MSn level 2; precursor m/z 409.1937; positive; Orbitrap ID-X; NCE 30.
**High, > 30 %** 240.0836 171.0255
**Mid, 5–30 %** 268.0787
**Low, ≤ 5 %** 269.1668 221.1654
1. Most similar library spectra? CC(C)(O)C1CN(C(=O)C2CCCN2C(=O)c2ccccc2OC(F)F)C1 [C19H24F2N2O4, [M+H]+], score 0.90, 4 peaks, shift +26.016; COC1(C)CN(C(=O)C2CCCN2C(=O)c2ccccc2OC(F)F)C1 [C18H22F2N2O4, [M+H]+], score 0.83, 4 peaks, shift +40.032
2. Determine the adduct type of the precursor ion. [M+H]+
3. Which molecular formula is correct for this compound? C21H26F2N2O4
4. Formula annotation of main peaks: 268.0787 C13H12F2NO3+, 240.0836 C12H12F2NO2+, 171.0255 C8H5F2O2+
5. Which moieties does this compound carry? amide; benzene ring; pyrrolidine
6. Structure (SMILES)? O=C(C1CCCN1C(=O)c1ccccc1OC(F)F)N1CC(C2CCOCC2)C1
